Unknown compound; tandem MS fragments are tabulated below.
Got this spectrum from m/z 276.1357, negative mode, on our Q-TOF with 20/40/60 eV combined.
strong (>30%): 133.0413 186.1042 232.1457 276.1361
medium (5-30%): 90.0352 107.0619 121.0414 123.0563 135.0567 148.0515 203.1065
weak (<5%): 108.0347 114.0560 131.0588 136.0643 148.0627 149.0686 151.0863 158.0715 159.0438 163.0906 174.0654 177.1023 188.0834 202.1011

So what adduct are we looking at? [M-H]-
Write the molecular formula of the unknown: C14H19N3O3
Compound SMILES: CCOc1ncnc2c1CN(C(C(=O)O)C1CC1)CC2
